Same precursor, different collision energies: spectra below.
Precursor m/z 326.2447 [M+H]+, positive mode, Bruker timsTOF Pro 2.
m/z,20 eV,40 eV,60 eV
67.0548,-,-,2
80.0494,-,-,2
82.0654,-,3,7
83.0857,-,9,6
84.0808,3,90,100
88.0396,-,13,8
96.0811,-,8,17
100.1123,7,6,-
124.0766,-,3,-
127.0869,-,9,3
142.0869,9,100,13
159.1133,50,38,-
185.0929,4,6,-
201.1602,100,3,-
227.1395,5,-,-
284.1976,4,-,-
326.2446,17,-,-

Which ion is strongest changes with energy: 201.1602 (C10H21N2O2+) at the low end, 84.0808 (C5H10N+) at the high end.
Question: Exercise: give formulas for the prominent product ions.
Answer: 201.1602 C10H21N2O2+, 159.1133 C7H15N2O2+, 142.0869 C7H12NO2+, 96.0811 C6H10N+, 88.0396 C3H6NO2+, 84.0808 C5H10N+
Question: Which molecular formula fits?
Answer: C17H31N3O3
Question: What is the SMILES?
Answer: CC(C)OCC(=O)N1CCC(NC(=O)NC2CCCCC2)CC1
